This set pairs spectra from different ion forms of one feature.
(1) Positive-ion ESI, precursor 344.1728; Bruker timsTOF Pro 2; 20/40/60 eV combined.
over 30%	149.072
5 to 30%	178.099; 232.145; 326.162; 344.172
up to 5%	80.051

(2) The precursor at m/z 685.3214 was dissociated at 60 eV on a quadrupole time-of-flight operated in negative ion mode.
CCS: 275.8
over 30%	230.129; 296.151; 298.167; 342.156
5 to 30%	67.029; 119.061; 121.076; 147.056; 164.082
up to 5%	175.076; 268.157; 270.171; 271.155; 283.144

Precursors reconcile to 343.1655 from 344.1728 as [M+H]+, 343.1643 from 685.3214 as [2M-H]-.
{"formula": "C17H21N5O3", "fragments": "from the [M+H]+ precursor, 326.162 C17H20N5O2+; 232.145 C13H18N3O+; 178.099 C9H12N3O+; 149.072 C8H9N2O+", "smiles": "Cn1nc(C(=O)N2CCC(n3cc(C(=O)O)cn3)CC2)cc1C1CC1"}
